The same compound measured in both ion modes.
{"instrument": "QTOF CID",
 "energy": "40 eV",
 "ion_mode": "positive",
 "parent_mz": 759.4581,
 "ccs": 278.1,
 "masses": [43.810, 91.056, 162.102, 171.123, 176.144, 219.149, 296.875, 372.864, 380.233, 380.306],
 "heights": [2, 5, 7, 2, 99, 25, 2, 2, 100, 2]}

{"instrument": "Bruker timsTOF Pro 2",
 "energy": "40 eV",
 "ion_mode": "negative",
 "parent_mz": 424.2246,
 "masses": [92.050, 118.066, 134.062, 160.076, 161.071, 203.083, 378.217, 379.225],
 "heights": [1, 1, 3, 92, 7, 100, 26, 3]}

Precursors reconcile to 379.2254 from 759.4581 as [2M+H]+, 379.2264 from 424.2246 as [M+HCOO]-.
1. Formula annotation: C23H29N3O2
2. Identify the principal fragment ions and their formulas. from the [2M+H]+ precursor, 380.233 C23H30N3O2+; 219.149 C13H19N2O+; 176.144 C12H18N+; 162.102 C9H12N3+; 91.056 C7H7+
3. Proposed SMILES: CC(=O)Nc1cccc(C(C)NC(=O)N2CCC(Cc3ccccc3)CC2)c1
